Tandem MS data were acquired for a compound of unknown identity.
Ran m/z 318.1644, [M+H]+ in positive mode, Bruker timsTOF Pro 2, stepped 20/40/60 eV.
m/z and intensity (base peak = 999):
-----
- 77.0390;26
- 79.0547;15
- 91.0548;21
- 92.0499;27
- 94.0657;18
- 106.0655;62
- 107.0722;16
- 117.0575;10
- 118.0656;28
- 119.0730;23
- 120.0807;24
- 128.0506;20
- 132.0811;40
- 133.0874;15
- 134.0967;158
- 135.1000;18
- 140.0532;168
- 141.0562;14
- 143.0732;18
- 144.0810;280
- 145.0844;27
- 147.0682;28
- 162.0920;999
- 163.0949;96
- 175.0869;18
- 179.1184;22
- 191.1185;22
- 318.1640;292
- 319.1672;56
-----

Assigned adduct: [M+H]+. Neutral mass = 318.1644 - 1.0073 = 317.1571 Da.
There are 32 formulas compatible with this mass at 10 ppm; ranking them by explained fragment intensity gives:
C17H23N3OS +3.0 ppm, 88%
C17H20FN3O2 +10.0 ppm, 82%
C14H19N7O2 -9.1 ppm, 81%
C19H21F2NO -6.3 ppm, 79%
C19H24ClNO +7.8 ppm, 78%
The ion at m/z 140.0532 discriminates the candidates: C17H23N3OS gives C7H10NS+, while C17H20FN3O2 offers no subformula.
We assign C17H23N3OS, which fits the MS/MS peaks best (+3.0 ppm; RDBE = 8).
With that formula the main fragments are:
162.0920 C10H12NO+, loss of C7H12N2S
144.0810 C10H10N+, loss of C7H14N2OS
140.0532 C7H10NS+, loss of C10H14N2O
134.0967 C9H12N+, loss of C8H12N2OS
132.0811 C9H10N+, loss of C8H14N2OS
Cleaved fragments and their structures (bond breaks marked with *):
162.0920 *C(=O)c1ccc(C)nc1C(C)C
140.0532 *CCc1ncc(CC)s1
134.0967 *c1ccc(C)nc1C(C)C
132.0811 *c1ccc(C)nc1C(C)C
Match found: C17H23N3OS / CCc1cnc(CCNC(=O)c2ccc(C)nc2C(C)C)s1
